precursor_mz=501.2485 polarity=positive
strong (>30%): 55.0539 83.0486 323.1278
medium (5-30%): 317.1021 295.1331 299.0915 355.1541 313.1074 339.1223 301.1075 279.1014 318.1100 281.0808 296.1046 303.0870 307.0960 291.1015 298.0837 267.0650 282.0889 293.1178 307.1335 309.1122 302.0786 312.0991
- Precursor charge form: [M+H]+
- Formula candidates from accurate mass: C28H36O8 (+0.4 ppm), C26H38F2O5S (+0.8 ppm), C18H33F4N8O2P (+2.4 ppm), C22H37N4O7P (+2.5 ppm); 116 CHNOPSFCl formulas within 5 ppm
- State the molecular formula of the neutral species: C28H36O8
- Which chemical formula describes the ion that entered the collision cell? C28H37O8+
- Chemical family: Phenylpropanoids and polyketides > Tannins
- Classification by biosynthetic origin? Shikimates and Phenylpropanoids > Lignans > Dibenzocyclooctadienes lignans
- Anyone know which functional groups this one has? ester; alcohol; methoxy; benzene ring
- SMILES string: CC=C(C)C(=O)Oc1c(OC)c(OC)cc2c1-c1c(cc(OC)c(OC)c1OC)CC(C)(O)C(C)C2
- Most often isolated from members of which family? Schisandraceae
- Instrument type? Orbitrap ID-X
- Which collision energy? 60% (normalized)
